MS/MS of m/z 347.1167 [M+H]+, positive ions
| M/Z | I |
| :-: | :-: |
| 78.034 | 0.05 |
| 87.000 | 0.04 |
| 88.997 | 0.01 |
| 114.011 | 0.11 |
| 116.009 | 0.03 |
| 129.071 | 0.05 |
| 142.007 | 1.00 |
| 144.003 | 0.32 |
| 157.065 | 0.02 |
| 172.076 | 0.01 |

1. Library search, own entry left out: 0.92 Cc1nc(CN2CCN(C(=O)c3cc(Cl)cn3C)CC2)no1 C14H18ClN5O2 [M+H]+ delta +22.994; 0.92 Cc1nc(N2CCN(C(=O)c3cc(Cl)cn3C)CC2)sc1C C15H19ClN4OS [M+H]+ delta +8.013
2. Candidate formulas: C19H14F4N2 (+0.3 ppm), C18H19ClN2O3 (+2.9 ppm), C24H14N2O (-3.4 ppm); 91 CHNOPSFCl formulas within 10 ppm
3. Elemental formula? C18H19ClN2O3
4. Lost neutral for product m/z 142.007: C12H15NO2
5. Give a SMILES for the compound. COC(=O)C1CN(C(=O)c2cc(Cl)cn2C)CC1c1ccccc1
6. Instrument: Bruker timsTOF Pro 2
7. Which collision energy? 40 eV
8. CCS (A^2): 181.2
